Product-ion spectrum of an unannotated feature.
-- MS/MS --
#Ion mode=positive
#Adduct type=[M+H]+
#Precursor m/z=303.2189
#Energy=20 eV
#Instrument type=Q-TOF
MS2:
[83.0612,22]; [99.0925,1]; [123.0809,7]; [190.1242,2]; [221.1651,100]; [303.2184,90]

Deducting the [M+H]+ adduct from the precursor gives 303.2189 - 1.0073 = 302.2116 Da.
Elemental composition C17H26N4O (+3.2 ppm, RDBE 7), picked from 9 formulas within 10 ppm.
Going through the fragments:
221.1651 C13H21N2O+, loss of C4H6N2
123.0809 C8H11O+, loss of C9H16N4
83.0612 C4H7N2+, loss of C13H20N2O
Candidate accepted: CN1CCN(C(=O)C2=CCCCCC2)CC1c1nccn1C, C17H26N4O.
